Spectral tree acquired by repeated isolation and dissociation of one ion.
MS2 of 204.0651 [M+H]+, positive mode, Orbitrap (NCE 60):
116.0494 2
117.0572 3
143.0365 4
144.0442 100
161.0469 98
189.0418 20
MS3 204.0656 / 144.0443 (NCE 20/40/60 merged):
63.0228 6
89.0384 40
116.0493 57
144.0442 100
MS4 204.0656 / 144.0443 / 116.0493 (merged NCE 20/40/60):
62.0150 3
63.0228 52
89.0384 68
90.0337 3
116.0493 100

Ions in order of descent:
C11H10NO3+, minus C2H4O2 gives C9H6NO+, minus CO gives C8H6N+
{"formula": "C11H9NO3", "smiles": "COc1ccc(C(=O)O)c2cnccc12"}
